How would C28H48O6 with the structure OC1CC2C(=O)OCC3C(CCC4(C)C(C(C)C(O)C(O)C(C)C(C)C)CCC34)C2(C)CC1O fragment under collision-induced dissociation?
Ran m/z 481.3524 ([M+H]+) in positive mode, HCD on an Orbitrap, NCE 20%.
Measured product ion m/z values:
71.0854 | 1.00 "C5H11+"
113.0960 | 0.79 "C7H13O+"
315.2327 | 0.90 "C21H31O2+"
